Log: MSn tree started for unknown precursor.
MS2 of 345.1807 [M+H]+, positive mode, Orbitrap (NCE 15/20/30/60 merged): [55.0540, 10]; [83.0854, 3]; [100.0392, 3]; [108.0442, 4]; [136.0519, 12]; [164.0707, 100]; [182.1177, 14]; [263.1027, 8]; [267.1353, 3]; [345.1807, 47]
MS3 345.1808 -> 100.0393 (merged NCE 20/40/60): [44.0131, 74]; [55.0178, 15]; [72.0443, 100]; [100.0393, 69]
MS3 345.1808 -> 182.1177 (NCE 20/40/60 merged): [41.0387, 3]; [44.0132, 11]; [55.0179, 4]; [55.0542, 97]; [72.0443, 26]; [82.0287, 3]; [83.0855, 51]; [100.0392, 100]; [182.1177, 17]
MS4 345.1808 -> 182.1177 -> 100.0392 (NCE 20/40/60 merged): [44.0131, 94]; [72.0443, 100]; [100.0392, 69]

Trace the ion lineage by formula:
C19H25N2O4+ -(C15H19NO2)-> C4H6NO2+
C19H25N2O4+ -(C9H9NO2)-> C10H16NO2+ -(C6H10)-> C4H6NO2+
1. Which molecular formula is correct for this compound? C19H24N2O4
2. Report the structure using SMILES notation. CC(NC(=O)C1CC(=O)N(c2ccc3c(c2)OCCO3)C1)C1CCC1
